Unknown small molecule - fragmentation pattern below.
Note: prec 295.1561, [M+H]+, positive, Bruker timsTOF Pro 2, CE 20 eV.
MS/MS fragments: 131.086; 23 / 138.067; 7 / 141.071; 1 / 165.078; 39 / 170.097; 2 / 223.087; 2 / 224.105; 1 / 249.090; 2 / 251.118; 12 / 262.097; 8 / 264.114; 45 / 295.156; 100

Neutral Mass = 294.1481
Fragments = 264.114 C16H14N3O+, 262.097 C16H12N3O+, 165.078 C7H9N4O+, 131.086 C10H11+
Formula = C17H18N4O
Rdbe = 11
Groups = aniline nitrogen; benzene ring; pyrimidine
Smiles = Cc1noc2ncnc(N(C)C3CCc4ccccc4C3)c12
